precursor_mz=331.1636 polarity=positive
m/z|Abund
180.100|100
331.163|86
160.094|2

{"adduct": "[M+H]+", "neutral_mass": "330.1555", "formula": "C16H21F3N2O2", "precursor_ion": "C16H22F3N2O2+", "smiles": "C1(C(F)(F)F)CCN(CC(=O)Nc2cccc(OC)c2)C1(C)C", "name": "2-[2,2-dimethyl-3-(trifluoromethyl)pyrrolidin-1-yl]-N-(3-methoxyphenyl)acetamide", "instrument": "Bruker timsTOF Pro 2", "collision_energy": "20 eV", "ccs": "173.9"}
